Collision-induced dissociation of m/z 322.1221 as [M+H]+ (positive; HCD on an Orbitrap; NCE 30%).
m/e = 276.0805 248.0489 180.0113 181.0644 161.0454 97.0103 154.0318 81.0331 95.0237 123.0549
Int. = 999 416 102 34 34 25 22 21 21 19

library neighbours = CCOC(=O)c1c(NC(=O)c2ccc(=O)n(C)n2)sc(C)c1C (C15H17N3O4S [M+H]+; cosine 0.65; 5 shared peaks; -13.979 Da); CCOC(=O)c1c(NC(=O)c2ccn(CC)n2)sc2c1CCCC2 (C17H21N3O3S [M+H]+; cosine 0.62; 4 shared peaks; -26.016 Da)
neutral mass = 321.1147
formula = C15H19N3O3S
fragments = 276.0805 C13H14N3O2S+, 248.0489 C11H10N3O2S+, 180.0113 C8H6NO2S+
